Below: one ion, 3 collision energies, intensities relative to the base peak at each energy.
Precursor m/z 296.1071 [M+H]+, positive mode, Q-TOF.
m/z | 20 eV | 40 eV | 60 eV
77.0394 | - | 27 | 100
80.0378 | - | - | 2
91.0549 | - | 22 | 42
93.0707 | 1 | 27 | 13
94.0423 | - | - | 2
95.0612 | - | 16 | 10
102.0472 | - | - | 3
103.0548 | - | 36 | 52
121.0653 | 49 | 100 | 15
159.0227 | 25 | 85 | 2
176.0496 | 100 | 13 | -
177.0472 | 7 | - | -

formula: C13H17N3O3S
smiles: c1ccc(O)cc1C(C)NS(=O)(=O)c1cn(C)c(C)n1
